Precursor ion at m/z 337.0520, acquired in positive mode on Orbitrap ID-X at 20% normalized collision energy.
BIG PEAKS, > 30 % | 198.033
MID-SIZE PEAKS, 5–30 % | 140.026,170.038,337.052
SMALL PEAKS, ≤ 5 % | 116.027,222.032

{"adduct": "[M+H]+", "candidate_formulas": "C14H13ClN4O2S (-0.2 ppm), C14H12F4O3S (+1.2 ppm), C11H13F5O4S (-2.2 ppm), C9H8ClF3N8O (-4.3 ppm), C15H14ClN2O3P (+5.0 ppm); 62 CHNOPSFCl formulas within 5 ppm", "formula": "C14H13ClN4O2S", "fragments": "198.033 C7H8N3O2S+, 170.038 C6H8N3OS+, 140.026 C7H7ClN+", "smiles": "Cc1nnc(NC(=O)C2CC(=O)N(c3ccc(Cl)cc3)C2)s1"}
